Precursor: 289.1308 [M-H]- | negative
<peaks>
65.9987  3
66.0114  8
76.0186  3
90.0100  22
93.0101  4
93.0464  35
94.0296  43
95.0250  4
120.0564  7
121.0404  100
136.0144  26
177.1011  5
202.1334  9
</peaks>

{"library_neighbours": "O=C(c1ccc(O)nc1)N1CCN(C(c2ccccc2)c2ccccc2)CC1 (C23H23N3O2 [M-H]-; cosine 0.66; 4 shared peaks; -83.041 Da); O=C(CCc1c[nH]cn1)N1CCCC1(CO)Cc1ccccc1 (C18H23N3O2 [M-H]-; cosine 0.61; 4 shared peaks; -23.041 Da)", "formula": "C14H18N4O3", "precursor_ion": "C14H17N4O3-", "smiles": "N#Cc1cn(CCC(=O)NC2CCCCC2)c(=O)[nH]c1=O", "instrument": "Bruker timsTOF Pro 2", "collision_energy": "60 eV", "ccs": "171.5"}
